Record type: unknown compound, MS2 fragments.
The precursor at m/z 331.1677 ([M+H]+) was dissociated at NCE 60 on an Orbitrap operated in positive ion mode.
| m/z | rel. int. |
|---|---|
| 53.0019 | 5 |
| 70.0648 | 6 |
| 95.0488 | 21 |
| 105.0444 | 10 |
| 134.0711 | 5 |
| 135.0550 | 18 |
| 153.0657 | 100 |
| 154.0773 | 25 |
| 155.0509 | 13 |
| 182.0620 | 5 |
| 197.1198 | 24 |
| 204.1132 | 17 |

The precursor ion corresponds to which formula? C16H20FN6O+. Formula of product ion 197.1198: C9H14FN4+. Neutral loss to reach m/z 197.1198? C7H6N2O. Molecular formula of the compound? C16H19FN6O. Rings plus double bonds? 10. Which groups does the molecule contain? amide; aniline nitrogen; piperazine; pyrazole; pyrimidine; aryl fluoride. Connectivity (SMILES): n1cnc(N2CCN(C(=O)c3cc(C4CC4)[nH]n3)CC2)c(F)c1C.
